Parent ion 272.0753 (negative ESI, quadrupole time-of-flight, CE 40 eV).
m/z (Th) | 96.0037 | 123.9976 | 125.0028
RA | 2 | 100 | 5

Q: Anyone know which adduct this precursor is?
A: [M-H]-
Q: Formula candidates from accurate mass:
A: C15H15NO2S (+0.8 ppm), C8H12FN7OS (+6.5 ppm), C7H20ClN5S2 (-8.4 ppm), C6H14F2N5O3P (+8.6 ppm); 29 CHNOPSFCl formulas within 10 ppm
Q: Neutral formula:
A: C15H15NO2S
Q: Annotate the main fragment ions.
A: 123.9976 C6H4OS-
Q: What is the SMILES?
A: CNC(=O)c1cccc(CSc2ccccc2O)c1
